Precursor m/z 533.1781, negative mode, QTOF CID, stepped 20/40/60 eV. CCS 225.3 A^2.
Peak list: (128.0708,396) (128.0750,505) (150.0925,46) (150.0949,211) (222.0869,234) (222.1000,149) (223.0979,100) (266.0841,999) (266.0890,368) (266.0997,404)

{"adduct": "[2M-H]-", "formula": "C13H17NO3S", "fragments": "266.0841 C13H16NO3S-, 150.0925 C9H12NO-, 128.0708 C6H10NO2-", "rdbe": "6", "groups": "carboxylic acid; amide; piperidine; thiophene", "smiles": "O=C(O)C1CCCN(C(=O)CCc2cccs2)C1"}
